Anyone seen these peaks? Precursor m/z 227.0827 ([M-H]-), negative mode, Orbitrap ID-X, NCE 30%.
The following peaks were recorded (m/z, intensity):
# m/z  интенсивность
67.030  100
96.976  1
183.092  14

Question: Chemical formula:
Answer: C13H12N2O2
Question: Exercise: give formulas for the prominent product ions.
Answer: 183.092 C12H11N2-; 67.030 C3H3N2-
Question: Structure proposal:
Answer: O=C(O)C=Cc1ccc(Cn2ccnc2)cc1
Question: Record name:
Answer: ozagrel
